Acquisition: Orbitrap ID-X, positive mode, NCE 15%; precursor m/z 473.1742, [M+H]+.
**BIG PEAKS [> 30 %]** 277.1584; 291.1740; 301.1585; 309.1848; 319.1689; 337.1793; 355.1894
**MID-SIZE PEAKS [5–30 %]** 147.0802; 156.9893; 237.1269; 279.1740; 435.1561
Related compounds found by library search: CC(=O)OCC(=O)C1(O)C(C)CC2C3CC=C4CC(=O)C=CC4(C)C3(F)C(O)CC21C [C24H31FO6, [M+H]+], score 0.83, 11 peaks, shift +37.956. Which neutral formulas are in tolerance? C24H25F5O4 (-0.8 ppm), C22H30FO8P (+1.5 ppm), C13H31ClF2N6O6S (-2.8 ppm), C18H33ClN2O8S (+4.9 ppm); 155 CHNOPSFCl formulas within 5 ppm. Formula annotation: C22H30FO8P. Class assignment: Steroids and steroid derivatives / Pregnane steroids. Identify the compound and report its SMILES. CC1CC2C3CCC4=CC(=O)C=CC4(C)C3(F)C(O)CC2(C)C1(O)C(=O)COP(=O)(O)O.
